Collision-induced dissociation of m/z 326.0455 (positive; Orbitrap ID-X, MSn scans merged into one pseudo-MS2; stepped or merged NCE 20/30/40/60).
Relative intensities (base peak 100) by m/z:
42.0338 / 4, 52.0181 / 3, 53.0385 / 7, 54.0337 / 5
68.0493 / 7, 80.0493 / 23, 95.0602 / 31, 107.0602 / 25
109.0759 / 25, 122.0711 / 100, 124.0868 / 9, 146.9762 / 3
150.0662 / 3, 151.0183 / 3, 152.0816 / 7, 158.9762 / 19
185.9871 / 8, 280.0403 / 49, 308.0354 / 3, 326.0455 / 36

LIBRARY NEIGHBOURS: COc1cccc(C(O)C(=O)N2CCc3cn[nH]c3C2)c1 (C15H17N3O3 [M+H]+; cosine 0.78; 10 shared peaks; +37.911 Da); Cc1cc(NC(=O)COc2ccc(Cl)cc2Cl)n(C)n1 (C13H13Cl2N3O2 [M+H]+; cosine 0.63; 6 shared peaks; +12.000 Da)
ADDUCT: [M+H]+
FORMULA: C14H13Cl2N3O2
FRAGMENTS: 280.0403 C13H12Cl2N3+, 158.9762 C7H5Cl2+, 124.0868 C6H10N3+, 122.0711 C6H8N3+, 109.0759 C6H9N2+, 107.0602 C6H7N2+, 95.0602 C5H7N2+, 80.0493 C5H6N+
GROUPS: amide, alcohol, benzene ring, pyrazole, aryl chloride
SMILES: O=C(C(O)c1cc(Cl)cc(Cl)c1)N1CCc2[nH]ncc2C1
